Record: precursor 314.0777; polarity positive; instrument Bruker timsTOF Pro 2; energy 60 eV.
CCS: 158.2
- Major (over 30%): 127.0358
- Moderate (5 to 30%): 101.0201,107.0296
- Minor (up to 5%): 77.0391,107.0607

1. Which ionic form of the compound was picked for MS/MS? [M+H]+
2. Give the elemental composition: C13H13F2N3O2S
3. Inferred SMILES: Cc1cc(C)nc(NS(=O)(=O)Cc2ccc(F)cc2F)n1
